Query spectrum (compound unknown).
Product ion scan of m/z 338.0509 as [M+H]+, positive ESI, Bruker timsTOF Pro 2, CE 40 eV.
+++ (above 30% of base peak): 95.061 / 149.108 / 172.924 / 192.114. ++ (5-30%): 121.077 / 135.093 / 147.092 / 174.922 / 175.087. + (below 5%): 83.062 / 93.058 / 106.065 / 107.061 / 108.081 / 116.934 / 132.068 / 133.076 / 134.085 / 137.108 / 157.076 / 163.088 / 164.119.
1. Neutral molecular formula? C14H16BrN3O2
2. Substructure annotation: amide; piperidine; furan; pyrazole; aryl bromide
3. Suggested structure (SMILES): Cc1cc(C2CCCN(C(=O)c3ccc(Br)o3)C2)n[nH]1
